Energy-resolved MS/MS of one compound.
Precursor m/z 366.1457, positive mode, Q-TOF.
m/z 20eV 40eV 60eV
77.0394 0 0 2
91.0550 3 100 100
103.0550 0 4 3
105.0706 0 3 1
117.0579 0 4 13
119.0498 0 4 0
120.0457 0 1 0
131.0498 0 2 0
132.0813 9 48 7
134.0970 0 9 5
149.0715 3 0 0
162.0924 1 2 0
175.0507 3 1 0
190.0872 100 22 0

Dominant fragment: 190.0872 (C11H12NO2+) at low energy, 91.0550 (C7H7+) at high energy.
Which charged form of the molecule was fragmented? [M+H]+
Which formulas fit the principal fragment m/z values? 190.0872 C11H12NO2+; 132.0813 C9H10N+; 117.0579 C8H7N+; 91.0550 C7H7+
Molecular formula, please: C20H19N3O4
Structure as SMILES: o1nc(-c2ccccc2OC)nc1C1OCC(=O)N(C)C1c1ccccc1
